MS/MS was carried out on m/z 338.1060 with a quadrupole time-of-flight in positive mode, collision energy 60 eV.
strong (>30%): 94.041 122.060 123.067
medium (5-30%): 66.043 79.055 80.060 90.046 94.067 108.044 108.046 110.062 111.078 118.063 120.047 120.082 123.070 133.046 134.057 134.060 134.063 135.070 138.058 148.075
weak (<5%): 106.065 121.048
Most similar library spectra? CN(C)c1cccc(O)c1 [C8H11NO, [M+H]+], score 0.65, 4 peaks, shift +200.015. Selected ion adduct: [M+H]+. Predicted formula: C16H19NO5S. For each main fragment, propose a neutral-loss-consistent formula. 123.067 C7H9NO+; 122.060 C7H8NO+; 111.078 C7H11O+; 108.044 C6H6NO+; 94.041 C6H6O+. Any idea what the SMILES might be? C(COc1ccc(OC)cc1)S(=O)(=O)N(C)c1ccc(O)cc1.
